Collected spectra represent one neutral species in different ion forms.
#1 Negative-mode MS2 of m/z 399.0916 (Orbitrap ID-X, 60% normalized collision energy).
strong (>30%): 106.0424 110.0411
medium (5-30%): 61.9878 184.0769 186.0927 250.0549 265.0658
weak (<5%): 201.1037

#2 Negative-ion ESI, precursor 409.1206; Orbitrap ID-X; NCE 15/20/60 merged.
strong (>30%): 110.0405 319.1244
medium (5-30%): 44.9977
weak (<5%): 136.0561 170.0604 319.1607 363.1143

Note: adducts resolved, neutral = 364.1222 from 399.0916 as [M+Cl]-, 364.1224 from 409.1206 as [M+HCOO]-.
Chemical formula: C21H17FN2O3. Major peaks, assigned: from the [M+HCOO]- precursor, 319.1244 C20H16FN2O-, 110.0405 C6H5FN-, 44.9977 CHO2-. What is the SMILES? O=C(NCC1CN(c2ccc(F)cc2)C(=O)O1)c1cccc2ccccc12.
